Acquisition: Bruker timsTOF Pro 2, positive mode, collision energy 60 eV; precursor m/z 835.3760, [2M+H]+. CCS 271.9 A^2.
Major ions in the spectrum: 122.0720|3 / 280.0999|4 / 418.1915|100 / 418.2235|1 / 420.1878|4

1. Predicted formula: C20H27N5O3S
2. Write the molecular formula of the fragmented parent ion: C40H55N10O6S2+
3. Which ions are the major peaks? 122.0720 C6H8N3+
4. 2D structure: CC1CC(C)CN(S(=O)(=O)c2cccc(C(=O)NCc3nnc4n3CCC4)c2)C1
